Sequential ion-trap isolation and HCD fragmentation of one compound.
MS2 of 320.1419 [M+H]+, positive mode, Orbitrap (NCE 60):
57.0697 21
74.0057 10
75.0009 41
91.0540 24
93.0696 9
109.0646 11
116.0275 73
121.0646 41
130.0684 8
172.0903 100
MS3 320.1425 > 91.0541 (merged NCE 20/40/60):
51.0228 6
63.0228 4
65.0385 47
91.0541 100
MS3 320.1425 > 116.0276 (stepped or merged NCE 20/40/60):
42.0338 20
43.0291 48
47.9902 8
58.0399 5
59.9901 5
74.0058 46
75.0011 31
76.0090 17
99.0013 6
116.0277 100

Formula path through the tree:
C16H22N3O2S+ -(C9H15N3O2S)-> C7H7+
C16H22N3O2S+ -(C13H16O2)-> C3H6N3S+
Neutral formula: C16H21N3O2S
Write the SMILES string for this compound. c1(CC(C)(C)C)nnc(NC(=O)Cc2ccccc2OC)s1
Known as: N-[5-(2,2-dimethylpropyl)-1,3,4-thiadiazol-2-yl]-2-(2-methoxyphenyl)acetamide
